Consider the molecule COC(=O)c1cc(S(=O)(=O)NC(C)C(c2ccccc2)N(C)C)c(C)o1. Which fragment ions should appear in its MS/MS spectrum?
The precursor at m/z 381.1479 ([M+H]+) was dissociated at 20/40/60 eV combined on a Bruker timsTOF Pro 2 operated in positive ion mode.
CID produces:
83.049 22
117.058 10
132.081 15
133.089 24
155.035 34
203.001 40
229.086 100
336.091 32
381.149 46
CCS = 191.6
